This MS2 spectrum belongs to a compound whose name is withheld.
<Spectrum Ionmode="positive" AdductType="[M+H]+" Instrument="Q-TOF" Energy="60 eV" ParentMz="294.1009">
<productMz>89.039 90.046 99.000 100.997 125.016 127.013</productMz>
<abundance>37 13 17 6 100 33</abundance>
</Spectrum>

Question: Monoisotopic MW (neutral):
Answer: 293.0931
Question: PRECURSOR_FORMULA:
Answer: C14H17ClN3O2+
Question: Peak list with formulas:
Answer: 125.016 C7H6Cl+, 90.046 C7H6+, 89.039 C7H5+
Question: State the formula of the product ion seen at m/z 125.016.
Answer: C7H6Cl+
Question: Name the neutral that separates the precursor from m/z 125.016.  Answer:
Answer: C7H11N3O2
Question: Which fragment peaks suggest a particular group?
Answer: 125.016 = chlorobenzyl
Question: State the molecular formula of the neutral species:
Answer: C14H16ClN3O2
Question: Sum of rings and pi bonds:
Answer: 8
Question: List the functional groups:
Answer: urea, benzene ring, aryl chloride
Question: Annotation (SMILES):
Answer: Cc1cc(CNC(=O)N(C)Cc2cccc(Cl)c2)on1
